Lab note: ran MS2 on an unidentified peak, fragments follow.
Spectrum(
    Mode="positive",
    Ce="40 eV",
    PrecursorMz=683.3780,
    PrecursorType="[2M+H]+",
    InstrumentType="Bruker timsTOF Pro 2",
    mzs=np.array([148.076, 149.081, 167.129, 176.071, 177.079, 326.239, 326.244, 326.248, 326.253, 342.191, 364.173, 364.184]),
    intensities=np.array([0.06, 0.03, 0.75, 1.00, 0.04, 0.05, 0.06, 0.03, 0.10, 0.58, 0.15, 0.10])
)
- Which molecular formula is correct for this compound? C18H23N5O2
- Give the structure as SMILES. CN(CC(=O)N1CCC(c2nncn2C)CC1)C(=O)c1ccccc1
- Can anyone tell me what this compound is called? N-methyl-N-{2-[4-(4-methyl-4H-1,2,4-triazol-3-yl)piperidin-1-yl]-2-oxoethyl}benzamide
